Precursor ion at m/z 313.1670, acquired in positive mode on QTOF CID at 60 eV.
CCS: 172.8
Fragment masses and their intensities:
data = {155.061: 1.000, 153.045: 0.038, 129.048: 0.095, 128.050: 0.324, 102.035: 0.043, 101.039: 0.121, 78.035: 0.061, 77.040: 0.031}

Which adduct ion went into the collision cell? [M+H]+
Molecular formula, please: C17H20N4O2
Structure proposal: N#Cc1c(CN2CCCC(O)(CC(N)=O)C2)cn2ccccc12
Compound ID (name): 2-{1-[(1-cyanoindolizin-2-yl)methyl]-3-hydroxypiperidin-3-yl}acetamide
